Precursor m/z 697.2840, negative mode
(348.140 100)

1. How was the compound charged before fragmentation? [2M-H]-
2. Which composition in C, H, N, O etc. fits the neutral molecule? C17H23N3O3S
3. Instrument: Bruker timsTOF Pro 2
4. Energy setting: 40 eV
5. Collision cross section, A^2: 250.2
